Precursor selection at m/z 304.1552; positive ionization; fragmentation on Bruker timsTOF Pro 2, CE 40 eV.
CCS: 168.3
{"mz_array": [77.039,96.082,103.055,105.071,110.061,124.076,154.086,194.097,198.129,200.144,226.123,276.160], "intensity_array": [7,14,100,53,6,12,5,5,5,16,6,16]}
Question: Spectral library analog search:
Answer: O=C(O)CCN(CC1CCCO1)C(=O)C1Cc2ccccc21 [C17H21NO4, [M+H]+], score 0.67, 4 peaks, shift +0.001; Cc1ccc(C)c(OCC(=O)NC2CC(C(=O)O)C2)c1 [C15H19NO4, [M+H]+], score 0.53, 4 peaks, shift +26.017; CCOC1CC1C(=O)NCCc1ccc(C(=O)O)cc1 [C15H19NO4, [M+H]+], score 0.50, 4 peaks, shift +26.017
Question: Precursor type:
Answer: [M+H]+
Question: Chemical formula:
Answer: C17H21NO4
Question: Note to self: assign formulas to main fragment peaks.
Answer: 276.160 C16H22NO3+; 200.144 C14H18N+; 105.071 C8H9+; 103.055 C8H7+; 96.082 C6H10N+
Question: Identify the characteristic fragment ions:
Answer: 77.039 = phenyl
Question: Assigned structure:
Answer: COCC1(C(=O)O)CCCN(C(=O)C2Cc3ccccc32)C1
